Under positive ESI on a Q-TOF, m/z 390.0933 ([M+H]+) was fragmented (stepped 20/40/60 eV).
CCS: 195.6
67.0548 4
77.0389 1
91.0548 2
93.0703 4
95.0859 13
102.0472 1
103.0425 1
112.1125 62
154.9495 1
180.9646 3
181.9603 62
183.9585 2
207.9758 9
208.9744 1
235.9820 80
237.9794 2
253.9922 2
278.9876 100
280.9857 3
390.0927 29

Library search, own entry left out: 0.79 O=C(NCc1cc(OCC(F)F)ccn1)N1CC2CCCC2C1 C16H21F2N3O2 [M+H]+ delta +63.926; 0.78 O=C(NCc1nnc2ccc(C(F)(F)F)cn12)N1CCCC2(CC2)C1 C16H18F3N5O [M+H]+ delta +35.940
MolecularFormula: C17H20BrN5O
Interpreted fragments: 278.9876 C10H8BrN4O+, 235.9820 C9H7BrN3+, 112.1125 C7H14N+
What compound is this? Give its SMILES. O=C(NCc1nc(-c2ccc(Br)cc2)n[nH]1)N1CC(CC2CC2)C1
